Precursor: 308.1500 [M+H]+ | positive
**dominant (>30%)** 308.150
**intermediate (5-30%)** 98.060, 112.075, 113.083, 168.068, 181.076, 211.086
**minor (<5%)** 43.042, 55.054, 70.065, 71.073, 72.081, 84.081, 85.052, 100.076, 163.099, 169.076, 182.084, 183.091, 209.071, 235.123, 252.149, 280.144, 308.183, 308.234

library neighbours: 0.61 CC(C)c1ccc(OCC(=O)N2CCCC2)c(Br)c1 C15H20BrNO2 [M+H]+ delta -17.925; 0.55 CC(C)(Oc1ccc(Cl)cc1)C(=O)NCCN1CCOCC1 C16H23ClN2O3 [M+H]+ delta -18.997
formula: C17H17N5O
smiles: O=C(Cn1cc(-c2cnc3ccccc3c2)nn1)N1CCCC1
instrument: Orbitrap ID-X
collision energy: 20% (normalized)
